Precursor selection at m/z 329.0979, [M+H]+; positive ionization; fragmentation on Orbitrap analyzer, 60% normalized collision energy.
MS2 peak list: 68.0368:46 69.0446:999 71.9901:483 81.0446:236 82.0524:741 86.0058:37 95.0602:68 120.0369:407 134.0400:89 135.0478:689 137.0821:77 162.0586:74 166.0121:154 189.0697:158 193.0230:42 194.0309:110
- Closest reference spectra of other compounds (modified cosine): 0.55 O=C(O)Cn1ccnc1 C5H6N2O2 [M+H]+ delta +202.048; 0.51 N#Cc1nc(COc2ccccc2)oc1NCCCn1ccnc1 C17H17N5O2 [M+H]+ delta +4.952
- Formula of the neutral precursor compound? C15H13FN6S
- Peak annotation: 82.0524 C4H6N2+, 81.0446 C4H5N2+, 69.0446 C3H5N2+
- Ring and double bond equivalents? 12
- Annotation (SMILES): Fc1ccc(-c2cn3nc(NCCn4ccnc4)sc3n2)cc1
